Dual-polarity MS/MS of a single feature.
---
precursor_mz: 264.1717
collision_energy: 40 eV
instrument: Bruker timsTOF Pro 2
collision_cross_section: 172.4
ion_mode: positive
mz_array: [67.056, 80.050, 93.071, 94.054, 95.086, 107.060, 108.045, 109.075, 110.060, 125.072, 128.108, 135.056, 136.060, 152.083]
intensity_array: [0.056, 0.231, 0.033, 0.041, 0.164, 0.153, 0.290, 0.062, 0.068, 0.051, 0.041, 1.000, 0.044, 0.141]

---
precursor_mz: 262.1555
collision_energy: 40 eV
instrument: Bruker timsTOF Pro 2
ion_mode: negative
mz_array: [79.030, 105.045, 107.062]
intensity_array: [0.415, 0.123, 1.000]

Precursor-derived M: 263.1644 from 264.1717 as [M+H]+; 263.1628 from 262.1555 as [M-H]-.
- Which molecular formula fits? C14H21N3O2
- Interpreted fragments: from the [M-H]- precursor, 107.062 C6H7N2-, 105.045 C6H5N2-, 79.030 C4H3N2-
- Can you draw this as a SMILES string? CCc1ncncc1C(=O)NC1CCC(CO)CC1
